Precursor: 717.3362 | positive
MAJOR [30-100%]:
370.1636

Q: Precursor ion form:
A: [2M+Na]+
Q: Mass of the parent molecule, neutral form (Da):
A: 347.1733
Q: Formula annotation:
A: C19H25NO5
Q: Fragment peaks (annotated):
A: 370.1636 C19H25NNaO5+
Q: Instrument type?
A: Bruker timsTOF Pro 2
Q: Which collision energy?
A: 40 eV
Q: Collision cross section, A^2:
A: 244.1
